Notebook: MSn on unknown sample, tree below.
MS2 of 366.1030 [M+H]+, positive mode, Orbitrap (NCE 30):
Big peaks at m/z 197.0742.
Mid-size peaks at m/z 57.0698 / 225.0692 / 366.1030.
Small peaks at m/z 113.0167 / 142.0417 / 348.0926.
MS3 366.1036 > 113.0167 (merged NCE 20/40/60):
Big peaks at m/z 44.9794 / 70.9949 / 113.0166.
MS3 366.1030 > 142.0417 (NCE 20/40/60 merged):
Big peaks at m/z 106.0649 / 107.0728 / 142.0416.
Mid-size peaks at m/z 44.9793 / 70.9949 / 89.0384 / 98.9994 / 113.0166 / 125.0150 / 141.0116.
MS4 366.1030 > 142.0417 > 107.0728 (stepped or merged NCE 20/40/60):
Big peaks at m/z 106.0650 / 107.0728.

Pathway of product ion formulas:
C17H21ClN3O2S+ -(C13H16ClNO2)-> C4H5N2S+
C17H21ClN3O2S+ -(C10H12N2O2S)-> C7H9ClN+ -(Cl)-> C7H9N+
{"formula": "C17H20ClN3O2S", "smiles": "O=C(Cc1csc(NC(=O)C(C)(C)C)n1)Nc1ccc(C)c(Cl)c1"}
